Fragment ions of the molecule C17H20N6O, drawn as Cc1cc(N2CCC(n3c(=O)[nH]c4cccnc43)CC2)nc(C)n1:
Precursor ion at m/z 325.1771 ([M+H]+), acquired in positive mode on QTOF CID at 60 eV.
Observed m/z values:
95.061: 0.04, 107.061: 0.15
108.069: 0.17, 119.024: 0.03
124.087: 0.05, 136.051: 0.09
136.088: 1.00, 148.088: 0.04
150.103: 0.04, 162.103: 0.07
174.067: 0.16, 190.134: 0.09
Ion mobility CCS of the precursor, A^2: 183.7
